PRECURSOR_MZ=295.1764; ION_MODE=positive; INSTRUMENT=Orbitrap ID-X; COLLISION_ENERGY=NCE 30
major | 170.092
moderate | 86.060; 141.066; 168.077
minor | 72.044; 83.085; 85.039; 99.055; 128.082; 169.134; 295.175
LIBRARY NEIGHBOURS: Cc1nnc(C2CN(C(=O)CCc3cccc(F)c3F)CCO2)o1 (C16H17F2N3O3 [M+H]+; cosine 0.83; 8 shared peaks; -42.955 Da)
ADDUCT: [M+H]+
CANDIDATE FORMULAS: C14H22N4O3 (-0.2 ppm), C8H23N8O2P (+3.3 ppm), C11H23FN4O4 (-4.1 ppm); 7 CHNOPSFCl formulas within 5 ppm
FORMULA: C14H22N4O3
SMILES: Cc1nnc(C2CN(C(=O)NCC3CCCC3)CCO2)o1
